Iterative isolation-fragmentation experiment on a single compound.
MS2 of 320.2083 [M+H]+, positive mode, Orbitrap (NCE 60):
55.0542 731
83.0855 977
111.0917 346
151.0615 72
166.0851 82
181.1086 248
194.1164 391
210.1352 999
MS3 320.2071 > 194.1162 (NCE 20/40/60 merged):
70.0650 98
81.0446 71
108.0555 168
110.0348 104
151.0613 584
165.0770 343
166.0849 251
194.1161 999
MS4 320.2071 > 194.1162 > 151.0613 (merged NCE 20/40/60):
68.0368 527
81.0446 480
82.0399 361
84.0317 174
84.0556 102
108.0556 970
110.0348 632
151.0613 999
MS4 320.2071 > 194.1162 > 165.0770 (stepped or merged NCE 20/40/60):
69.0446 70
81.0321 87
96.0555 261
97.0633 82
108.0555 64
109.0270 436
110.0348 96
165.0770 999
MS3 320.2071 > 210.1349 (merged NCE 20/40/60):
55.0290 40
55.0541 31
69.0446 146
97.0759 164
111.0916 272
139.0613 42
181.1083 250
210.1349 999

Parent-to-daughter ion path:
C16H26N5O2+ -(C7H12NO)-> C9H14N4O+ -(C3H7)-> C6H7N4O+
C16H26N5O2+ -(C7H12NO)-> C9H14N4O+ -(C2H5)-> C7H9N4O+
C16H26N5O2+ -(C7H10O)-> C9H16N5O+
Suggest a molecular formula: C16H25N5O2
Any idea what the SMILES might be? COc1nc(CNC(=O)C2CCCCC2)nc(N2CCCC2)n1
